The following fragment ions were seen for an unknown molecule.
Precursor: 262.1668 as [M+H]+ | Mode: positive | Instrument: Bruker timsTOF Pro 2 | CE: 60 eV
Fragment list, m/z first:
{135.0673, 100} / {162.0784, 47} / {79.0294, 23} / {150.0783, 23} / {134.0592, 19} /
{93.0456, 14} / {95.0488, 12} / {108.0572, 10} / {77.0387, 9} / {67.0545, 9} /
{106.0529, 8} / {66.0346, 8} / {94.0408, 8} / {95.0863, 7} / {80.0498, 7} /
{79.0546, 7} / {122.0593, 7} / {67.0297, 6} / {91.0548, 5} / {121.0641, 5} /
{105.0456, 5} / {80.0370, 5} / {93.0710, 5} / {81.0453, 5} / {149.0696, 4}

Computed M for [M+H]+: 262.1668 - 1.0073 = 261.1595
Considering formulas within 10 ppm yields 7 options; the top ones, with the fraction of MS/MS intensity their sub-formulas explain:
C13H19N5O +2.2 ppm, 100%
C10H20FN5O2 -2.2 ppm, 25%
C11H24N3O2P -4.2 ppm, 72%
C12H24ClN3O -4.8 ppm, 55%
C12H23NO5 +7.3 ppm, 53%
The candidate C13H19N5O wins on explained fragment intensity; error +2.2 ppm, RDBE 7.
MS2 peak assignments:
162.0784 C7H8N5+, loss of C6H12O
150.0783 C6H8N5+, loss of C7H12O
135.0673 C6H7N4+, loss of C7H13NO
95.0863 C7H11+, loss of C6H9N5O
95.0488 C6H7O+, loss of C7H13N5
80.0498 C5H6N+, loss of C8H14N4O
79.0546 C6H7+, loss of C7H13N5O
67.0545 C5H7+, loss of C8H13N5O
66.0346 C4H4N+, loss of C9H16N4O
Substructure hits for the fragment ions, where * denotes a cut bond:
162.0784 *CNc1ccc2nnc(C)n2n1
150.0783 *Nc1ccc2nnc(C)n2n1
135.0673 *c1ccc2nnc(C)n2n1
95.0863 *CC1CCCCC1*
It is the C13H19N5O compound drawn as Cc1nnc2ccc(NCC3CCCCC3O)nn12.
